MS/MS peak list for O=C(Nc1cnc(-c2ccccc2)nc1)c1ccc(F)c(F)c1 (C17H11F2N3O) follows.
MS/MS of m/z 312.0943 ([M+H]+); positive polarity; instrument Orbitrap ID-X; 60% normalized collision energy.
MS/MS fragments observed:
104.0491;114 | 141.0143;1000 C7H3F2O+ | 141.0257;159 | 145.0757;192 |
154.0460;186 | 172.0867;301 C10H10N3+ | 173.0709;276 | 198.0660;133 C11H8N3O+
